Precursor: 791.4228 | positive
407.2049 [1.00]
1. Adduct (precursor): [2M+Na]+
2. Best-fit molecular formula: C21H28N4O3
3. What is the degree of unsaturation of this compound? 10
4. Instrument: Bruker timsTOF Pro 2
5. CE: 20/40/60 eV combined
6. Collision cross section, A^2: 283.7
